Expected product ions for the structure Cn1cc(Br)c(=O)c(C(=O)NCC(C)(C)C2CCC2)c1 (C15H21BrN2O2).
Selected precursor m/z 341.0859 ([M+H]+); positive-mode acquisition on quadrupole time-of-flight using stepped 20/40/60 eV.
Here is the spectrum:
# S (>30%)
169.960 [C6H5BrN+] / 212.966 [C7H6BrN2O+] / 213.950 [C7H5BrNO2+] / 341.087 [C15H22BrN2O2+]
# M (5-30%)
185.956 [C6H5BrNO+] / 230.977 [C7H8BrN2O2+]
# W (<5%)
79.043 [C5H5N+] / 107.036 [C6H5NO+] / 116.934 / 130.949 / 134.048 [C7H6N2O+] / 157.962 [C5H5BrN+]
CCS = 175.7
